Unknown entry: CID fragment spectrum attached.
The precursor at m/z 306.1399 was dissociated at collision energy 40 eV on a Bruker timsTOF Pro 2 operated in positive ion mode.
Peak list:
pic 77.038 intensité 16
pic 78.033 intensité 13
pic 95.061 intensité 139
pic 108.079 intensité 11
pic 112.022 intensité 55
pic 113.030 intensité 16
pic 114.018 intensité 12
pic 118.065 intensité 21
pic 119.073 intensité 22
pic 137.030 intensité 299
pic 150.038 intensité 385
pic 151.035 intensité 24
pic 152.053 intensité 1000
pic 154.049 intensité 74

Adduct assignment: [M+H]+. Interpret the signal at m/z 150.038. C8H8NS+. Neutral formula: C14H19N5OS. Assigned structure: C1CC1C(NC(=O)NCc1c[nH]nc1C)c1nc(C)cs1.
